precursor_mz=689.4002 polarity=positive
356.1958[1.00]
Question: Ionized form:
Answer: [2M+Na]+
Question: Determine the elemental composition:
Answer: C18H27N3O3
Question: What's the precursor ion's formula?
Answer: C36H54N6NaO6+
Question: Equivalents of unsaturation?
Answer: 7
Question: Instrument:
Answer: Bruker timsTOF Pro 2
Question: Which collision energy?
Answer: stepped 20/40/60 eV
Question: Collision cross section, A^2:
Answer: 258.5
